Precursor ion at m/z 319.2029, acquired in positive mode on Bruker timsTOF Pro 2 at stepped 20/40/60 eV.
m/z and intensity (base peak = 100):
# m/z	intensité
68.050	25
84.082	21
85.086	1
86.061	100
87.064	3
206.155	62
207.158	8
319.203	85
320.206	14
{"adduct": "[M+H]+", "formula": "C18H26N2O3", "smiles": "Cc1cccc(C)c1OC1CCN(C(=O)C2CC(O)CN2)CC1", "name": "5-[4-(2,6-dimethylphenoxy)piperidine-1-carbonyl]pyrrolidin-3-ol"}
